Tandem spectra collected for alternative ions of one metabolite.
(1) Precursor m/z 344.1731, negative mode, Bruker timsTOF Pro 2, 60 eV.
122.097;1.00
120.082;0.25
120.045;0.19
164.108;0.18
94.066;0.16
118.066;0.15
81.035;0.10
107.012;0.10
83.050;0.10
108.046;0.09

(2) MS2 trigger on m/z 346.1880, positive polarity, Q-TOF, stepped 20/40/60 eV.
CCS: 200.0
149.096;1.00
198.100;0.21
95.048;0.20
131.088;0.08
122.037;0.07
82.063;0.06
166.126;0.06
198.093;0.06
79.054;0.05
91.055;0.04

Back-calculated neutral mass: 345.1804 from 344.1731 as [M-H]-, 345.1807 from 346.1880 as [M+H]+.
formula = C17H23N5O3
fragments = from the [M-H]- precursor, 164.108 C10H14NO-; 122.097 C8H12N-; 120.082 C8H10N-; 120.045 C7H6NO-; 94.066 C6H8N-
smiles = CNC(=O)Cn1cc(NC(=O)N2CCCCC2c2ccc(C)o2)cn1
